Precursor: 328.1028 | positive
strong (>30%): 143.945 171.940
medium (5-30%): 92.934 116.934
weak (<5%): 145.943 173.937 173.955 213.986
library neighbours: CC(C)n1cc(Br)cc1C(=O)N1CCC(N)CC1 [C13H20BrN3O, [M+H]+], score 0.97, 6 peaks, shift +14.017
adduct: [M+H]+
formula: C14H22BrN3O
groups: amide; secondary amine; piperazine; aryl bromide
smiles: CC1CN(C(=O)c2cc(Br)cn2C(C)C)CC(C)N1
instrument: Bruker timsTOF Pro 2
collision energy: 60 eV
ccs: 178.0
